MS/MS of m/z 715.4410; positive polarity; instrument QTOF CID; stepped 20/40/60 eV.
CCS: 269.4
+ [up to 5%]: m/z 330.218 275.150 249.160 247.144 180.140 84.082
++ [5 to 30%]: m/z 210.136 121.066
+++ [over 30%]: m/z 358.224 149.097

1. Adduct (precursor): [2M+H]+
2. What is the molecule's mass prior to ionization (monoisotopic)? 357.2165
3. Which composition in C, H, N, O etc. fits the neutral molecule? C19H27N5O2
4. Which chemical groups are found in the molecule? amide; methoxy; secondary amine; benzene ring; piperidine
5. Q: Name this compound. N-[1-(2-methoxyphenyl)propan-2-yl]-N-methyl-1-(piperidin-4-yl)-1H-1,2,3-triazole-4-carboxamide
6. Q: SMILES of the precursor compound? C1CNCCC1n1cc(C(=O)N(C)C(C)Cc2ccccc2OC)nn1
